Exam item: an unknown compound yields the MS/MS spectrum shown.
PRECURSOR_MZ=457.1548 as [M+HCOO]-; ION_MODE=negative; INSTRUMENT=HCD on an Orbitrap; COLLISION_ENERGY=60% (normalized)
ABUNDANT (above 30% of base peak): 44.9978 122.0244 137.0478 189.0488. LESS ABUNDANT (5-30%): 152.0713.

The [M+HCOO]- assignment implies a neutral mass of 457.1548 - 44.9982 = 412.1566 Da.
Elemental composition C21H24N4O3S (-0.8 ppm, RDBE 12), picked from 78 formulas within 5 ppm.
Fragment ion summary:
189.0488 C10H9N2S-, loss of C12H16N2O5
152.0713 C8H10NO2-, loss of C14H15N3O3S
Fragmentation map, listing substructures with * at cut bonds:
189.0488 *n1nc(-c2ccsc2)cc1C1CC1
152.0713 *Nc1cccc(OC)c1OC
Identified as c1(OC)c(NC(=O)NCCn2nc(-c3ccsc3)cc2C2CC2)cccc1OC (molecular formula C21H24N4O3S).
